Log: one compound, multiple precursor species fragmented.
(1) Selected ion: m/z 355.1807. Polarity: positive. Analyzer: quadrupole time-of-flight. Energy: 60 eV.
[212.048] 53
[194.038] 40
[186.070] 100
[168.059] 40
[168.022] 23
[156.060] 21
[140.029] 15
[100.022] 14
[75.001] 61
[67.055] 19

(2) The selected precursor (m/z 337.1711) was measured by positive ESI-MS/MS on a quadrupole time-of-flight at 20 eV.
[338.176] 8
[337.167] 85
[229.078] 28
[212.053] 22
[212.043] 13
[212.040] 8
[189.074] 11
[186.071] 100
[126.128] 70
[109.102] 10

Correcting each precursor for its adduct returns 354.1734 from 355.1807 as [M+H]+; 354.1744 from 337.1711 as [M+H-H2O]+.
What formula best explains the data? C16H26N4O3S. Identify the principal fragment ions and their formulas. from the [M+H-H2O]+ precursor, 186.071 C7H12N3OS+, 126.128 C8H16N+, 109.102 C8H13+. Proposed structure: C1COCCC1c1nnc(NC(=O)NCC2(O)CCCCCC2)s1. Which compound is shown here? 1-[(1-hydroxycycloheptyl)methyl]-3-[5-(oxan-4-yl)-1,3,4-thiadiazol-2-yl]urea.
